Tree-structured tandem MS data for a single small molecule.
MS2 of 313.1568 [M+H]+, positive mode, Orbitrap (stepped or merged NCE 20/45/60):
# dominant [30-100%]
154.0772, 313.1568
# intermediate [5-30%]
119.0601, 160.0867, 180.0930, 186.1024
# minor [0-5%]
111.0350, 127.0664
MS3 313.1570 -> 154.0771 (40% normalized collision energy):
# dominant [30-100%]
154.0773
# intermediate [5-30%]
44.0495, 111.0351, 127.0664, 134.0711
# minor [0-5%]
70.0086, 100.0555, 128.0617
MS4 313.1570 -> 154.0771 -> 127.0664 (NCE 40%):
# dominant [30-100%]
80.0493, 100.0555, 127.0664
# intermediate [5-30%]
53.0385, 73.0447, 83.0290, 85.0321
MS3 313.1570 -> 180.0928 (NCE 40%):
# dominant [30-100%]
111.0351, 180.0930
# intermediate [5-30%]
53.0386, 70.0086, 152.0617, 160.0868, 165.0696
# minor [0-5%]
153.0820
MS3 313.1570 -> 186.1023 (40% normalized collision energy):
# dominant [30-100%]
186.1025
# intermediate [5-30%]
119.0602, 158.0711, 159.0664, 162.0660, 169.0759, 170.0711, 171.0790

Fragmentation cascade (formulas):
C16H18FN6+ -(C9H9N3)-> C7H9FN3+ -(CHN)-> C6H8FN2+
C16H18FN6+ -(C7H7N3)-> C9H11FN3+
C16H18FN6+ -(C5H6FN3)-> C11H12N3+
Identify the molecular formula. C16H17FN6
Deduced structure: Cc1ncnc(N2CCN(c3nc4ccccc4[nH]3)CC2)c1F
